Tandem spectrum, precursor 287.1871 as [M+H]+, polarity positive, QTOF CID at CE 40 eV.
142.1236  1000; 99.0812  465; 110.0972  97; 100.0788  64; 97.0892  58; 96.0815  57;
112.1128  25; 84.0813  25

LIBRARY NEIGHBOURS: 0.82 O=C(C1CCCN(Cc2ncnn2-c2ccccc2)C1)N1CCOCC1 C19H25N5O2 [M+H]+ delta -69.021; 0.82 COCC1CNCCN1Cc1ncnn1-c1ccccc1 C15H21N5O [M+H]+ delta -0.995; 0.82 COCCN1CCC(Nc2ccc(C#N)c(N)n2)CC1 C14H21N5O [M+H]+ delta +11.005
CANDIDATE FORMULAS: C8H24ClFN8 (+0.6 ppm), C16H22N4O (+1.6 ppm), C16H30S2 (+3.3 ppm), C14H27N2O2P (-4.2 ppm), C15H26O5 (+6.3 ppm); 10 CHNOPSFCl formulas within 10 ppm
FORMULA: C16H22N4O
FRAGMENTS: 142.1236 C8H16NO+; 110.0972 C7H12N+; 99.0812 C6H11O+
RDBE: 8
SMILES: COC1CN(Cc2ncnn2-c2ccccc2)CCC1C
